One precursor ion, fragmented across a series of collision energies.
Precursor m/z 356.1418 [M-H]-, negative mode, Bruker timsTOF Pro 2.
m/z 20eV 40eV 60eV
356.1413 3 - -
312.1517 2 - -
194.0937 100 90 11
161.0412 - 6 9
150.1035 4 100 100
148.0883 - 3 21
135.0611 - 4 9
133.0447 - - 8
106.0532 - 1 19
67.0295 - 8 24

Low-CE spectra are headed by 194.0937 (C9H12N3O2-); high-CE spectra are headed by 150.1035 (C8H12N3-).
What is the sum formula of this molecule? C19H20FN3O3
Give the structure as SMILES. O=C(O)c1cn[nH]c1C1CCCCN1C(=O)CC=Cc1cccc(F)c1
Putative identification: 5-{1-[4-(3-fluorophenyl)but-3-enoyl]piperidin-2-yl}-1H-pyrazole-4-carboxylic acid
